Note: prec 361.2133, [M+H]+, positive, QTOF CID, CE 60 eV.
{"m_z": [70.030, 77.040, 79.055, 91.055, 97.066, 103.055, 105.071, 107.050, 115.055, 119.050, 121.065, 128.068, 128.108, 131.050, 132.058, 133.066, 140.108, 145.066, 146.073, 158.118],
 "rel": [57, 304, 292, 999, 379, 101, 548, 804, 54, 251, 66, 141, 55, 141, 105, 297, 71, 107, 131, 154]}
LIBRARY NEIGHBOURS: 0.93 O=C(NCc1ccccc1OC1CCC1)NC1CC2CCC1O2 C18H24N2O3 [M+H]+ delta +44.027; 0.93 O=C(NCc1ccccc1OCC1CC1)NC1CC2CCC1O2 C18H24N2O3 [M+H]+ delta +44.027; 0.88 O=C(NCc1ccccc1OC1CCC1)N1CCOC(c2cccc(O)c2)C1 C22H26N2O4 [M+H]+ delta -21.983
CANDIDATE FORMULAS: C20H34ClFS (+1.8 ppm), C20H28N2O4 (+3.1 ppm), C14H30F2N2O6 (-3.2 ppm); 40 CHNOPSFCl formulas within 10 ppm
FORMULA: C20H28N2O4
FRAGMENTS: 107.050 C7H7O+; 105.071 C8H9+; 97.066 C6H9O+; 91.055 C7H7+; 77.040 C6H5+
NAME: N-{[2-(cyclopropylmethoxy)phenyl]methyl}-1,9-dioxa-4-azaspiro[5.5]undecane-4-carboxamide
SMILES: c1(CNC(=O)N2CCOC3(CCOCC3)C2)ccccc1OCC1CC1
